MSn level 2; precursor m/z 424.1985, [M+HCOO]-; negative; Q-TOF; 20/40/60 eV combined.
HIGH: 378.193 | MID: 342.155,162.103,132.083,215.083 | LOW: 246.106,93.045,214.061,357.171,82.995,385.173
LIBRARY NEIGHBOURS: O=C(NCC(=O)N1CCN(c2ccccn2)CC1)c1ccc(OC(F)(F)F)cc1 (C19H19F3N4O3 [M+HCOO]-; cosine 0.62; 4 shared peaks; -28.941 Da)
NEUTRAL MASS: 379.2008
FORMULA: C21H25N5O2
NEUTRAL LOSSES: CH2O2 (formic acid from the adduct) to 378.193
GROUPS: amide, urea, benzene ring, pyridine, piperazine
SMILES: O=C(NCC(=O)N1CCCc2ccccc21)N1CCN(c2ccccn2)CC1
